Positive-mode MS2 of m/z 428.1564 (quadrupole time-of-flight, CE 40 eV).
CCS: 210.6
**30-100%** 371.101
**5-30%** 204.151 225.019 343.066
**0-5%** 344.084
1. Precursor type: [M+H]+
2. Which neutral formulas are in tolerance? C21H25N5OS2 (-2.2 ppm), C16H28F2N3O4PS (-3.5 ppm), C14H29Cl2F2N3O5 (+9.1 ppm), C15H21N7O8 (+9.3 ppm); 177 CHNOPSFCl formulas within 10 ppm
3. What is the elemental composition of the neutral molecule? C21H25N5OS2
4. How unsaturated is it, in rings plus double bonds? 12
5. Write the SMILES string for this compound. Cc1nc(-c2ccsc2)sc1C(=O)NCc1ccc(N2CCCN(C)CC2)nc1
